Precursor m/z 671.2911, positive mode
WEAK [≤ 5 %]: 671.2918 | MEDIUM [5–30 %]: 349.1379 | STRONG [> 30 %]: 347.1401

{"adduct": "[2M+Na]+", "formula": "C16H24N2O3S", "instrument": "Bruker timsTOF Pro 2", "collision_energy": "20 eV", "ccs": "261.4"}
